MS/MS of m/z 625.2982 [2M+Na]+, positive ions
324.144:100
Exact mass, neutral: 301.1539. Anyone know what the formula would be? C15H19N5O2. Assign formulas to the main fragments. 324.144 C15H19N5NaO2+. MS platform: Bruker timsTOF Pro 2. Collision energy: 20 eV. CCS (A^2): 260.0.
